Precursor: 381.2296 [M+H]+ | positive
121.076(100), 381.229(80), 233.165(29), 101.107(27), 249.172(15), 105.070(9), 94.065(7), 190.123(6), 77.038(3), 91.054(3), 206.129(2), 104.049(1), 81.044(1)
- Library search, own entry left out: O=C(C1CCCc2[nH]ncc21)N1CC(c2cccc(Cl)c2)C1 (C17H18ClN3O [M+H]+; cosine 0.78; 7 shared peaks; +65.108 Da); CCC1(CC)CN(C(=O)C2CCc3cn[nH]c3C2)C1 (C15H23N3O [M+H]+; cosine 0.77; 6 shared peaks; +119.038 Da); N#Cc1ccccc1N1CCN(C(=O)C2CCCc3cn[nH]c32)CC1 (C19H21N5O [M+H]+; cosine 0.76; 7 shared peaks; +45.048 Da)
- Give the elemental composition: C22H28N4O2
- RDB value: 11
- What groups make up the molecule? amide; benzene ring; pyrazole
- Connectivity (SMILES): O=C(CCc1ccccc1)N1CCCN(C(=O)C2CCCc3[nH]ncc32)CC1
- Instrument: Bruker timsTOF Pro 2
- Energy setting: stepped 20/40/60 eV
- CCS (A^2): 184.3
